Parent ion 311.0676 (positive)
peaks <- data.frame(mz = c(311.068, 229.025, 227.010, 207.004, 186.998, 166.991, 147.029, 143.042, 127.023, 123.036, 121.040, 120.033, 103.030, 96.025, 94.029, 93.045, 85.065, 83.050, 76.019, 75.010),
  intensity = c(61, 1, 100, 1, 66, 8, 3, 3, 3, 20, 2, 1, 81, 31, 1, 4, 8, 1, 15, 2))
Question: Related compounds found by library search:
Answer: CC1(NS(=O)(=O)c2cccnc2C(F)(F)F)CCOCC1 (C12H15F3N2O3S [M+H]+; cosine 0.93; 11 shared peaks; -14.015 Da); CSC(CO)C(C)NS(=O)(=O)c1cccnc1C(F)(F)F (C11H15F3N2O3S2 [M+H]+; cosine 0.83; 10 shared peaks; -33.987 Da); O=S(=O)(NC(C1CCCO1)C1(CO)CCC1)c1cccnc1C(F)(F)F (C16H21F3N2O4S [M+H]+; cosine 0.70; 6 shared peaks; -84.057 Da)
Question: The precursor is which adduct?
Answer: [M+H]+
Question: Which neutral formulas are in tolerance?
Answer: C11H13F3N2O3S (+1.4 ppm), C9H15F5N2S2 (+2.1 ppm), C7H13F3N2O8 (-6.7 ppm); 78 CHNOPSFCl formulas within 10 ppm
Question: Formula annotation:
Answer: C11H13F3N2O3S
Question: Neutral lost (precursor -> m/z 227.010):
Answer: C5H8O
Question: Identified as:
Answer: N-(3-methyloxolan-3-yl)-2-(trifluoromethyl)pyridine-3-sulfonamide
Question: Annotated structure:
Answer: CC1(NS(=O)(=O)c2cccnc2C(F)(F)F)CCOC1
Question: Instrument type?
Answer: Bruker timsTOF Pro 2
Question: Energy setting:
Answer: stepped 20/40/60 eV
Question: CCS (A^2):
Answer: 157.3
